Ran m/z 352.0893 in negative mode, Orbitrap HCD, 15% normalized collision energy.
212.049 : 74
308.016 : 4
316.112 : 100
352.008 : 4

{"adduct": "[M+Cl]-", "candidate_formulas": "C16H19N3O2S (+0.3 ppm), C11H22F2NO5P (-1.5 ppm), C24H15N (-1.7 ppm), C8H23N5O4S2 (+2.4 ppm), C10H25Cl2N5S (-2.8 ppm); 24 CHNOPSFCl formulas within 5 ppm", "formula": "C16H19N3O2S", "fragments": "316.112 C16H18N3O2S-", "neutral_losses": "ClH (hydrogen chloride) to 316.112", "smiles": "O=S(=O)(CCc1ccccc1)NC1CN(c2ccccn2)C1"}
